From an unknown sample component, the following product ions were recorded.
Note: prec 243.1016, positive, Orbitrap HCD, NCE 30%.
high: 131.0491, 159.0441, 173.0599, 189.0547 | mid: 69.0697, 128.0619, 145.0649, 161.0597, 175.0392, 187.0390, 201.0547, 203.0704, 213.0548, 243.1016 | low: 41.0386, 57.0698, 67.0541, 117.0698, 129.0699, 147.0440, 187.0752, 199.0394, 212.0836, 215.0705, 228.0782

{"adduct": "[M+H-H2O]+", "formula": "C15H16O4", "class": "Phenylpropanoids and polyketides / Coumarins and derivatives", "smiles": "C=C(C)C(O)Cc1c(OC)ccc2ccc(=O)oc12", "name": "Auraptenol"}
